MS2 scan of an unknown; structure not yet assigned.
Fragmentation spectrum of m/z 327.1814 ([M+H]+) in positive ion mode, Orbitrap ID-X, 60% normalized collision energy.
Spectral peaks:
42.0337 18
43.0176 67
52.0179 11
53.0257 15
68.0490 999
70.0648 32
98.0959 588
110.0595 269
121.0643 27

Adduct [M+H]+ -> M = 327.1814 - 1.0073 = 326.1741 Da
Entry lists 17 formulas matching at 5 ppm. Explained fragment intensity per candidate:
C18H22N4O2 -0.5 ppm, 100%
C13H22F4N4O +3.5 ppm, 99%
C15H23FN4O3 -4.0 ppm, 100%
C11H19FN10O +4.3 ppm, 100%
Candidate C18H22N4O2 preferred (-0.5 ppm, RDBE 10); candidates such as C15H23FN4O3 achieve the same coverage only with more heteroatom kinds.
Assigned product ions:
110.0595 C6H8NO+, loss of C12H15N3O
98.0959 C6H12N+, loss of C12H11N3O2
70.0648 C4H8N+, loss of C14H15N3O2
68.0490 C4H6N+, loss of C14H17N3O2
43.0176 C2H3O+, loss of C16H20N4O
Substructures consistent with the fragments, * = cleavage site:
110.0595 *Cc1c(C)noc1C
ID: Cc1noc(C)c1CN1CCC(COc2cc(C#N)ccn2)CC1  FORMULA: C18H22N4O2
